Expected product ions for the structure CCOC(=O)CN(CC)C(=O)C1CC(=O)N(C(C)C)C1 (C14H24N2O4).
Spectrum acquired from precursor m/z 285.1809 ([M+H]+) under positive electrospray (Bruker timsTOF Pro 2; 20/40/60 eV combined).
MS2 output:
strong (>30%): 214.108 72.081
medium (5-30%): 84.045 132.103 285.181 169.098 140.071 211.144 243.133 197.093
weak (<5%): 112.076 239.140
Ion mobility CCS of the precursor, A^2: 168.0
